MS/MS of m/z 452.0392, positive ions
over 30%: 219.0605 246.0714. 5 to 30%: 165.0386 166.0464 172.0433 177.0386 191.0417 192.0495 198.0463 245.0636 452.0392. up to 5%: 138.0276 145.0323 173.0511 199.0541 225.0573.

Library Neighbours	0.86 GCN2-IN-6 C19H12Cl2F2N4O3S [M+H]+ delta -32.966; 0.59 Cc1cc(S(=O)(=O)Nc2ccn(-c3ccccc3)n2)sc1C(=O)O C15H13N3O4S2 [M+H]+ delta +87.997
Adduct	[M+H]+
Formula	C18H12ClF2N5O3S
Fragments	245.0636 C12H7F2N4+, 225.0573 C12H6FN4+, 138.0276 C8H4F2+
Class	Pyridinesulfonamides
Smiles	COc1ncc(Cl)cc1S(=O)(=O)Nc1ccc(F)c(C#Cc2cnc(N)nc2)c1F
Name	GCN2iB
Instrument	Orbitrap ID-X, MSn scans merged into one pseudo-MS2
Collision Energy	merged NCE 20/40/45/60
